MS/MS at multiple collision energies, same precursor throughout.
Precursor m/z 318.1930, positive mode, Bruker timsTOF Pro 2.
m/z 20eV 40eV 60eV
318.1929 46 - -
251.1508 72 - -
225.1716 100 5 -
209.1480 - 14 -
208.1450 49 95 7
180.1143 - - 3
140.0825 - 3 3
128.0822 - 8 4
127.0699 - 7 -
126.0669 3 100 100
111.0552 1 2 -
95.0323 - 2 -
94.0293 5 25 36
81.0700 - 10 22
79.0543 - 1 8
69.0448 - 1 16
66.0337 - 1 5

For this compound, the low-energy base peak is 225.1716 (C11H21N4O+) and the high-energy base peak is 126.0669 (C5H8N3O+).
{"adduct": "[M+H]+", "fragments": "251.1508 C12H19N4O2+, 225.1716 C11H21N4O+, 208.1450 C11H18N3O+, 126.0669 C5H8N3O+, 94.0293 C5H4NO+, 81.0700 C6H9+", "formula": "C16H23N5O2", "smiles": "Cn1nc(CC2CCCCC2NC(=O)c2ccc[nH]2)n(C)c1=O"}
